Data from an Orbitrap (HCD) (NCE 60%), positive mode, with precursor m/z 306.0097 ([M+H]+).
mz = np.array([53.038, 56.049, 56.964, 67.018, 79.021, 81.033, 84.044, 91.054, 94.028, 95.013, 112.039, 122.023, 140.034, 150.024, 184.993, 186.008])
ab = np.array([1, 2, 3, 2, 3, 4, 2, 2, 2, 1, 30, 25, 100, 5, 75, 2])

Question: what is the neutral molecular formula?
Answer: C13H8ClN3O2S
Question: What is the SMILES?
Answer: c1c[nH]c(=O)c(C(=O)Nc2nc3c(Cl)cccc3s2)c1
